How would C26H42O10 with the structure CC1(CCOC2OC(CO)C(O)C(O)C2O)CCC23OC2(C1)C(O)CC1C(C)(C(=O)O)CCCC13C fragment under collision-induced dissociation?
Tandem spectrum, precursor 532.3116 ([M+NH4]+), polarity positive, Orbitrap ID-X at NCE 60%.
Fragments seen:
271.206 99; 253.195 100; 227.180 41; 225.164 89; 211.148 44; 197.132 84; 171.117 54; 147.117 67; 107.085 41; 95.085 55; 85.028 60; 81.070 63
